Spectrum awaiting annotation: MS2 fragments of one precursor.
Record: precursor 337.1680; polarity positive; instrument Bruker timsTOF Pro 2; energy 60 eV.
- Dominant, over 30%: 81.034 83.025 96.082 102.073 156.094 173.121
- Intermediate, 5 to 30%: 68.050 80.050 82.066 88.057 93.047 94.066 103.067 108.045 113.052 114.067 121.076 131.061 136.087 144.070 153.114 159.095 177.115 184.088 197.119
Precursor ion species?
[M+H]+
List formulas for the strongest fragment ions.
173.121 C7H14FN4+; 156.094 C7H11FN3+; 102.073 C5H9FN+
Note: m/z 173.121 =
C7H14FN4+
Name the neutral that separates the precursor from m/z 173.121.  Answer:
C9H8O3
Formula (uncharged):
C16H21FN4O3
Predicted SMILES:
Cc1nnc(N2CC(F)CC2CN(C)C(=O)CCc2ccco2)o1
